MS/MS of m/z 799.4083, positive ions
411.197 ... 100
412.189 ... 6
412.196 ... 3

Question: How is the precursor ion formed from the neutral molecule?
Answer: [2M+Na]+
Question: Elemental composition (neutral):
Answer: C18H27F3N4O2
Question: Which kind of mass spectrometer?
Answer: Bruker timsTOF Pro 2
Question: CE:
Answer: 20 eV
Question: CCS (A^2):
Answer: 287.1
